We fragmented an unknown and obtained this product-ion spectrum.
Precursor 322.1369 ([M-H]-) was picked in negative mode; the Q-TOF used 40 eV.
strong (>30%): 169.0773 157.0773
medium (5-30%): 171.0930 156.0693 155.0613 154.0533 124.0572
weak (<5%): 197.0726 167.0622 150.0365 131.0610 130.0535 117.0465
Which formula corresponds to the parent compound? C19H18FN3O
Report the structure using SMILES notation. Cc1c(F)cccc1NC(=O)Cn1c(C2CC2)nc2ccccc21
